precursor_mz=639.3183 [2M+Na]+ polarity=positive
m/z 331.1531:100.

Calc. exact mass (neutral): 308.1637
What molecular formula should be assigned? C18H20N4O
Can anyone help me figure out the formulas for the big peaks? 331.1531 C18H20N4NaO+
Unsaturation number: 11
Instrument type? Bruker timsTOF Pro 2
CE: 20/40/60 eV combined
CCS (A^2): 243.0
